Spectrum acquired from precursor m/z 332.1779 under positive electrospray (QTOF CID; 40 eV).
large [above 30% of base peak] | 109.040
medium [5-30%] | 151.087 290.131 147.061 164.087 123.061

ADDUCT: [M+H]+
FORMULA: C18H22FN3O2
SMILES: Cc1c(C(=O)N2CC(O)CC2c2cccc(F)c2)cnn1C(C)C
NAME: 5-(3-fluorophenyl)-1-[5-methyl-1-(propan-2-yl)-1H-pyrazole-4-carbonyl]pyrrolidin-3-ol
